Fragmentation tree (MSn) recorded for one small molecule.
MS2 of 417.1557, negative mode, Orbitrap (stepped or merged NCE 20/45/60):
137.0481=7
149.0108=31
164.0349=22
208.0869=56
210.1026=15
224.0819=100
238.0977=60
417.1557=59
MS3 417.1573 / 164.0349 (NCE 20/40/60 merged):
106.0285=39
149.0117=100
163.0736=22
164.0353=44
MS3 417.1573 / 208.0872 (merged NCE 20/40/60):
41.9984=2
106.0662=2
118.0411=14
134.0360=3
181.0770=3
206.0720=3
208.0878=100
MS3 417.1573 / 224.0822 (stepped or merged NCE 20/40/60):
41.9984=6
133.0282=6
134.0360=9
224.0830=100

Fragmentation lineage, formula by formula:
C23H21N4O4-, minus C15H15N3O gives C8H6NO3-
C23H21N4O4-, minus C10H11NO4 gives C13H10N3-
C23H21N4O4-, minus C10H11NO3 gives C13H10N3O-
Q: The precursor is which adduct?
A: [M-H]-
Q: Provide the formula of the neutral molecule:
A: C23H22N4O4
Q: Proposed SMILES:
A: COc1ccc(OC)c(NC(=O)Cn2c(=O)n(-c3ccc(C)cc3)c3ncccc32)c1
Q: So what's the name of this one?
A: N-(2,5-DIMETHOXYPHENYL)-2-[3-(4-METHYLPHENYL)-2-OXO-1H,2H,3H-IMIDAZO[4,5-B]PYRIDIN-1-YL]ACETAMIDE
